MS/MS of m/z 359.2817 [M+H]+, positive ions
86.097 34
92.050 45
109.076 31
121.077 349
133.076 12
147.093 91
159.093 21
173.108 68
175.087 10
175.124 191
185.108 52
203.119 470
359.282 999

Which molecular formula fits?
C21H34N4O
Proposed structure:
c1cc(C)cnc1N1CCC(C(=O)N2CCC(CN(CC)CC)C2)CC1
Instrument:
Bruker timsTOF Pro 2
Which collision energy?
stepped 20/40/60 eV
CCS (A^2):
195.1
